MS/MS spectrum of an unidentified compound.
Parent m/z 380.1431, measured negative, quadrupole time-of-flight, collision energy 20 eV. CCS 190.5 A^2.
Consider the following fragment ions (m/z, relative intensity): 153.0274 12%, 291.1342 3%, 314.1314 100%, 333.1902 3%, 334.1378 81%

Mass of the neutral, [M+HCOO]- basis: 380.1431 - 44.9982 = 335.1449 Da
Elemental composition C17H19F2N3O2 (+1.1 ppm, RDBE 9), picked from 46 formulas within 10 ppm.
Consistent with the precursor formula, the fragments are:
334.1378 C17H18F2N3O2-, loss of formic acid from the adduct (CH2O2)
314.1314 C17H17FN3O2-, loss of CH3FO2
153.0274 C7H3F2N2-, loss of C11H17NO4
Interpreted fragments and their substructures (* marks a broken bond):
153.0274 *N(*)c1c(F)cc(C#N)cc1F
The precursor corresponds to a C17H19F2N3O2 species with structure N#Cc1cc(F)c(N2CCC(C3OCCC3C(N)=O)CC2)c(F)c1.
